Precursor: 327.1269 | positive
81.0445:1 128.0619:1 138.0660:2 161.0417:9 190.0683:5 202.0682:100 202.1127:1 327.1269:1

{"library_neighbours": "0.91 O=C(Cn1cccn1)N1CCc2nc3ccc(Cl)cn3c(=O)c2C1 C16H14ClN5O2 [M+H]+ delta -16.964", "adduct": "[M+H]+", "neutral_mass": "326.1201", "formula": "C17H18N4OS", "fragments": "202.0682 C12H12NS+; 190.0683 C11H12NS+", "groups": "amide; benzene ring; pyrazole; thiazole", "smiles": "Cc1ccccc1-c1nc(C)c(CNC(=O)Cn2cccn2)s1", "instrument": "Orbitrap ID-X", "collision_energy": "NCE 30%"}
